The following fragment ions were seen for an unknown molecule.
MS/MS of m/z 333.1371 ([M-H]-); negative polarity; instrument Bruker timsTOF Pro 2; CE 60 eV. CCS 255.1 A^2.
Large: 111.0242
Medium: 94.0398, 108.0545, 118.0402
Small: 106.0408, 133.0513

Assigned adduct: [M-H]-. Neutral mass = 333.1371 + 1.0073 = 334.1444 Da.
My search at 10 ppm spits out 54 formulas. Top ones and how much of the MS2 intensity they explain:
C17H23N2O3P -0.8 ppm, 100%
C16H19FN4O3 +0.8 ppm, 100%
C12H18N10S +2.1 ppm, 93%
C10H20FN8O2P +3.9 ppm, 100%
C14H16F2N8 -6.7 ppm, 100%
The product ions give C16H19FN4O3 and C14H16F2N8 the same support; formula: C16H19FN4O3 (+0.8 ppm, RDBE 9).
Peak-by-peak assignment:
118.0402 C6H4N3-, loss of C10H14FNO3
94.0398 C4H4N3-, loss of C12H14FNO3
Suggested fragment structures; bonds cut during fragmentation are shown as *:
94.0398 *CC(*)c1ncn[nH]1
Output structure COC1CC(c2ncn[nH]2)N(C(=O)CCOc2ccc(F)cc2)C1, formula C16H19FN4O3.
